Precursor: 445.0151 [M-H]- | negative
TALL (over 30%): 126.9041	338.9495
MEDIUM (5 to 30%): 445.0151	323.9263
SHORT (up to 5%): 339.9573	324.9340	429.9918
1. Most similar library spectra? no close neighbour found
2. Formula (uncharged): C18H15IN4O2
3. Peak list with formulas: 338.9495 C11H6IN3O2-, 323.9263 C10H3IN3O2-, 126.9041 I-
4. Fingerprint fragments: 126.9041 = iodide
5. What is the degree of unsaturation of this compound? 13
6. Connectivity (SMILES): COc1cc2c(cc1I)ncc1[nH]c(=O)n(C(C)c3ccccn3)c12
7. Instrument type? Orbitrap ID-X
8. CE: NCE 20/30/60 merged
